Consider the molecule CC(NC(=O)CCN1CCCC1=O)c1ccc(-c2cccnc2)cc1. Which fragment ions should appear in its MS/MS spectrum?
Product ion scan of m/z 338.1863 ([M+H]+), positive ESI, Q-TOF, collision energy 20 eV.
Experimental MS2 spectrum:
weak [≤ 5 %]: 338.1881 [C20H24N3O2+] | medium [5–30 %]: 157.0981 [C7H13N2O2+]	98.0605 [C5H8NO+] | strong [> 30 %]: 182.0973 [C13H12N+]	140.0714 [C7H10NO2+]
CCS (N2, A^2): 188.9
